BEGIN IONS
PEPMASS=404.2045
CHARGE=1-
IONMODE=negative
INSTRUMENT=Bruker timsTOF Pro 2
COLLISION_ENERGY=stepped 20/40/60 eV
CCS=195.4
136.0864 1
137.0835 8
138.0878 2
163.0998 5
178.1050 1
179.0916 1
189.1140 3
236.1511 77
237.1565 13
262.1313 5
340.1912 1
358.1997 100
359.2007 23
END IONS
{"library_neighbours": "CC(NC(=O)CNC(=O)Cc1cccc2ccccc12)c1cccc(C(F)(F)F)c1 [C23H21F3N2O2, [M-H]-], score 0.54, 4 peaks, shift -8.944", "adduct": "[M+HCOO]-", "candidate_formulas": "C17H25N7O2 (-1.9 ppm), C17H27F6N (+4.3 ppm), C14H28F3N3O4 (+8.6 ppm), C20H29N3OS (+8.8 ppm), C19H31ClFNO2 (+9.9 ppm); 37 CHNOPSFCl formulas within 10 ppm", "formula": "C17H25N7O2", "fragments": "358.1997 C17H24N7O2-, 236.1511 C11H18N5O-, 137.0835 C6H9N4-", "neutral_losses": "CH2O2 (formic acid from the adduct) to 358.1997", "rdbe": "9", "smiles": "CN(C)c1cc(NC2COCCC2NC(=O)Cc2cnn(C)c2)ncn1"}
